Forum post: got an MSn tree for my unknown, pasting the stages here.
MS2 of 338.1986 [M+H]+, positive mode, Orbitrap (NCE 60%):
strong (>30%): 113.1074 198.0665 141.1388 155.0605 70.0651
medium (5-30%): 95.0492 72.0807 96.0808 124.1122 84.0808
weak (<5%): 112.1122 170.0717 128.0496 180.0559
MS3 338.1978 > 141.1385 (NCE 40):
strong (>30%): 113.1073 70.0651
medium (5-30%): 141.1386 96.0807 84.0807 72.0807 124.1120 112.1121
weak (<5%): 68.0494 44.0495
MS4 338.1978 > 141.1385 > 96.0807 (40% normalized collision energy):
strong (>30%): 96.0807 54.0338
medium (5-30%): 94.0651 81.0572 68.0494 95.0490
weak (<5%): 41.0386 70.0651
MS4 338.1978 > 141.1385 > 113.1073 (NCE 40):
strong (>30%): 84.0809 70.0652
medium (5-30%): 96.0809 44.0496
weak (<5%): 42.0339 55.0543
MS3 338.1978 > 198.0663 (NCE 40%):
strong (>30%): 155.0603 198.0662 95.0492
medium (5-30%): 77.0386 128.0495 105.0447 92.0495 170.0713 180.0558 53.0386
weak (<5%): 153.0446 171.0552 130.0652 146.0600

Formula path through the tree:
C19H24N5O+ -(C11H7N3O)-> C8H17N2+ -(C2H7N)-> C6H10N+
C19H24N5O+ -(C11H7N3O)-> C8H17N2+ -(C2H4)-> C6H13N2+
C19H24N5O+ -(C8H16N2)-> C11H8N3O+
formula: C19H23N5O
smiles: n1nc(-c2ccccc2)ccc1NC(=O)N1CCC(N2CCCC2)C1
